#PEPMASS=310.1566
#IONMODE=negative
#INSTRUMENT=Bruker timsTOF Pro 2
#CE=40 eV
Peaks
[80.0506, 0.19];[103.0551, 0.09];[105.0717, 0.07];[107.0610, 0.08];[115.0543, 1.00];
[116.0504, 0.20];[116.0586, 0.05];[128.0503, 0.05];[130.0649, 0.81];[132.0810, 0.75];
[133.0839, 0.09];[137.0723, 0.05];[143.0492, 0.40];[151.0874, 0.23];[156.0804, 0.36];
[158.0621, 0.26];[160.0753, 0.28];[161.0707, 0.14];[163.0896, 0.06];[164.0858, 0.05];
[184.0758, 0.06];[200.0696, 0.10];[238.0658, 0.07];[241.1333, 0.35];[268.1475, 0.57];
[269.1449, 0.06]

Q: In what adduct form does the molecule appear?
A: [M-H]-
Q: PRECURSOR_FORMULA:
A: C18H20N3O2-
Q: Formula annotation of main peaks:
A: 132.0810 C9H10N-, 130.0649 C9H8N-, 115.0543 C9H7-
Q: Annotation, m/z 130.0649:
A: C9H8N-
Q: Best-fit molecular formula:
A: C18H21N3O2
Q: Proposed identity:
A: 2-acetyl-N-[(1-methyl-1H-pyrrol-2-yl)methyl]-1,2,3,4-tetrahydroisoquinoline-3-carboxamide
Q: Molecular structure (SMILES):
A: CC(=O)N1Cc2ccccc2CC1C(=O)NCc1cccn1C
